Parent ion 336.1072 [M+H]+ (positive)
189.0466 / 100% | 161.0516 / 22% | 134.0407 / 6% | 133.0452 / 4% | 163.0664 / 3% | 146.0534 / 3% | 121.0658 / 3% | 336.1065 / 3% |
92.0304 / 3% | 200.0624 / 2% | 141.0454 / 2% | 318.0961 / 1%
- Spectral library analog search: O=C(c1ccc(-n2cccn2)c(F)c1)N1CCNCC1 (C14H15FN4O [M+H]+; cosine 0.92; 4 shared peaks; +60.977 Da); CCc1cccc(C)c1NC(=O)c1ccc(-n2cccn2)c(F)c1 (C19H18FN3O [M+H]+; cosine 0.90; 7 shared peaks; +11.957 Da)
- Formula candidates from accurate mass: C15H12F3N5O (+1.6 ppm), C17H18FNO3S (+2.3 ppm), C13H18FNO8 (-5.1 ppm), C20H17NO2S (+5.7 ppm), C12H16F3N5OS (-8.5 ppm); 71 CHNOPSFCl formulas within 10 ppm
- Formula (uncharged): C15H12F3N5O
- Write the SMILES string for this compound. O=C(Nc1cnn(CC(F)F)c1)c1ccc(-n2cccn2)c(F)c1
- Instrument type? Bruker timsTOF Pro 2
- Energy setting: 40 eV
- Collision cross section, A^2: 180.8
